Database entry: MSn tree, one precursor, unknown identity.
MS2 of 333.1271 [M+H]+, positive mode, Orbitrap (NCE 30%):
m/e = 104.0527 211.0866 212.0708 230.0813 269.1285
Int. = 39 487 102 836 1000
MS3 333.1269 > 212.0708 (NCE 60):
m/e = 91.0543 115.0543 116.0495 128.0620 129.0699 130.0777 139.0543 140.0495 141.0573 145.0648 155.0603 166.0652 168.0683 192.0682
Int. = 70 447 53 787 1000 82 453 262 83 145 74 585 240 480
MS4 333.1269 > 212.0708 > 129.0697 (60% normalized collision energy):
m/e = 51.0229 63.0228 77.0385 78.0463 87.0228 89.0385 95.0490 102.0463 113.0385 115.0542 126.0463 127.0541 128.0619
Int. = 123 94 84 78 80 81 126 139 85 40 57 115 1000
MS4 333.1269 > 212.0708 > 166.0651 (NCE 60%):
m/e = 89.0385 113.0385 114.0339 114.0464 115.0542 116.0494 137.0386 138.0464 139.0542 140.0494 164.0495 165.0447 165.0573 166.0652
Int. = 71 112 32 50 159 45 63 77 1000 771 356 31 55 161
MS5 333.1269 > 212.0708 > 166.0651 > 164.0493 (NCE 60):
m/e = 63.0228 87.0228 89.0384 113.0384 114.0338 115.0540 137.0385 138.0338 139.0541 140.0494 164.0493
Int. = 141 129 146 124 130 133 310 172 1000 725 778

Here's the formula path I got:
C17H21N2O3S+ -(C4H11NOS)-> C13H10NO2+ -(CH2O2)-> C12H8N+ -(H2)-> C12H6N+
What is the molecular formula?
C17H20N2O3S
Structure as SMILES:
Cc1[nH]c(=O)c(C(=O)NC(C)C[S+](C)[O-])cc1-c1ccccc1
